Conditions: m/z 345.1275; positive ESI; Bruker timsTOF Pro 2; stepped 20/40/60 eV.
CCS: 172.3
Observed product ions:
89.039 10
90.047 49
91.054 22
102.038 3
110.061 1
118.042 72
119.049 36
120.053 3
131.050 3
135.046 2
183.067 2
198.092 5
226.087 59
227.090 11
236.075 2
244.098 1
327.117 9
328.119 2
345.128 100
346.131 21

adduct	[M+H]+
formula	C18H20N2O3S
precursor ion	C18H21N2O3S+
groups	amide, benzene ring, pyridine
smiles	O=C(c1cccc(COc2ccc(C)nc2)c1)N1CCS(=O)CC1
